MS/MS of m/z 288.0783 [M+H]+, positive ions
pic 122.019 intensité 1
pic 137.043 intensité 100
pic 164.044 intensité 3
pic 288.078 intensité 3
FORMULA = C12H12F3N3S
FRAGMENTS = 137.043 C8H9S+
SMILES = CSc1ccc(CNc2nc(C(F)(F)F)c[nH]2)cc1
INSTRUMENT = Bruker timsTOF Pro 2
COLLISION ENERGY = 20 eV
CCS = 162.0
